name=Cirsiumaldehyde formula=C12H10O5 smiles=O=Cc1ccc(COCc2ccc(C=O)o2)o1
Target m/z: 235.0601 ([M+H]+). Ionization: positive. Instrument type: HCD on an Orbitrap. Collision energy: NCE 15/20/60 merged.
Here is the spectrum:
109.0283 = 100 "C6H5O2+" / 81.0332 = 68 "C5H5O+" / 53.0383 = 31 "C4H5+" / 177.0552 = 4 "C10H9O3+"
